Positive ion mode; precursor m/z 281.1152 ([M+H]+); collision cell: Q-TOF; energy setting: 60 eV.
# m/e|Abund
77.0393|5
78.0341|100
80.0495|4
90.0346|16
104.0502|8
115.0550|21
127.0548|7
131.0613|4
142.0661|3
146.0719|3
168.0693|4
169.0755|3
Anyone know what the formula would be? C14H12N6O. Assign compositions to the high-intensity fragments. 104.0502 C7H6N+, 90.0346 C6H4N+, 78.0341 C5H4N+. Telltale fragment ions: 77.0393 = phenyl. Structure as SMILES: c1c(NC(=O)c2ccccn2)cccc1-n1nnnc1C.
